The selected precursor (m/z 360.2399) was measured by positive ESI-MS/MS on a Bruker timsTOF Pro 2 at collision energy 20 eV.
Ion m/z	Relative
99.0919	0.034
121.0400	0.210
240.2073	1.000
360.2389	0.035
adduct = [M+H]+
formula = C19H29N5O2
smiles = CC1CCCC(NC(=O)CN2CCN(C(=O)Nc3cccnc3)CC2)C1
